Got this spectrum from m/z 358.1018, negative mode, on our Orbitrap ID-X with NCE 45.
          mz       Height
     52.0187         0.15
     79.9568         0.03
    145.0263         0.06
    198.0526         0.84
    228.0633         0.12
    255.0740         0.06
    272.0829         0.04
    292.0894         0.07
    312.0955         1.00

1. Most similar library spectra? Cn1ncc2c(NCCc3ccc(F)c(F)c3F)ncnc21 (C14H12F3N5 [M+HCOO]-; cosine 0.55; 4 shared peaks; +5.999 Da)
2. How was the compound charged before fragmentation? [M+HCOO]-
3. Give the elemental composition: C14H14F3N3O2
4. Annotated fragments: 312.0955 C14H13F3N3O2-, 292.0894 C14H12F2N3O2-, 145.0263 C7H4F3-
5. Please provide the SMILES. Cn1c(NCc2cccc(C(F)(F)F)c2)cc(=O)n(C)c1=O
